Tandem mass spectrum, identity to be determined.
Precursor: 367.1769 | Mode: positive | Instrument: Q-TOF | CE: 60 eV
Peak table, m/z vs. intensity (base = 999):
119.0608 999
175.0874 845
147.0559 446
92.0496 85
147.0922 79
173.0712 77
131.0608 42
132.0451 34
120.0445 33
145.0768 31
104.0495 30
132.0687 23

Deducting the [M+H]+ adduct from the precursor gives 367.1769 - 1.0073 = 366.1696 Da.
67 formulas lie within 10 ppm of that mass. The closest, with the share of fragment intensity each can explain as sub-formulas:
C13H22N10OS -0.7 ppm, 100%
C20H22N4O3 +1.2 ppm, 100%
C17H23FN4O4 -1.9 ppm, 100%
Coverage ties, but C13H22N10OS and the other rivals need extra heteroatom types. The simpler C20H22N4O3 is right (+1.2 ppm; RDBE 12).
Diagnostic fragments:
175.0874 C10H11N2O+, loss of C10H12N2O2
147.0922 C9H11N2+, loss of C11H12N2O3
147.0559 C8H7N2O+, loss of C12H16N2O2
119.0608 C7H7N2+, loss of C13H16N2O3
92.0496 C6H6N+, loss of C14H17N3O3
Here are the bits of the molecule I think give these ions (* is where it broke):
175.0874 *Cn1c(=O)n(CC)c2ccccc21
92.0496 *Nc1cccc(*)c1
This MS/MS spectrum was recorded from CCNC(=O)c1cccc(NC(=O)Cn2c(=O)n(CC)c3ccccc32)c1, which has the formula C20H22N4O3.
